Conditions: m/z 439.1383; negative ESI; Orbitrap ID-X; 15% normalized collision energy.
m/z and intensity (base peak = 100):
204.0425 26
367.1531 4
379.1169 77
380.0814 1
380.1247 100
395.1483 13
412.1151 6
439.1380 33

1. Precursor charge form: [M-H]-
2. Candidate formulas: C16H27F2N4O4PS (-0.7 ppm), C13H26ClN8O5P (+0.8 ppm), C18H29ClO10 (+1.5 ppm), C16H28N2O10S (-2.0 ppm), C24H24O8 (-3.5 ppm); 128 CHNOPSFCl formulas within 5 ppm
3. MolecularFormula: C24H24O8
4. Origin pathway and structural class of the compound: Shikimates and Phenylpropanoids / Lignans
5. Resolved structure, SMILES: COC(=O)C1(Cc2ccc(O)c(CC3OC3(C)C)c2)OC(=O)C(O)=C1c1ccc(O)cc1
6. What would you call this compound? Butyrolactone III
7. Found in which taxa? Aspergillus terreus
